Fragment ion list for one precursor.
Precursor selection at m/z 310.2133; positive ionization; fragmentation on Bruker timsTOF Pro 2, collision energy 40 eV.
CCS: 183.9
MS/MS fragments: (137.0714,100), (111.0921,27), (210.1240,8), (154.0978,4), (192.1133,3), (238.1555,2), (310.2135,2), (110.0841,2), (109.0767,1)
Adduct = [M+H]+
Neutral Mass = 309.2052
Precursor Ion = C16H28N3O3+
Fragments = 210.1240 C10H16N3O2+, 137.0714 C7H9N2O+, 111.0921 C6H11N2+
Formula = C16H27N3O3
Rdbe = 5
Groups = amide, alcohol, pyrazole
Smiles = CC1(C)C(OCC)CC1(O)CNC(=O)c1c(C)nn(C)c1C
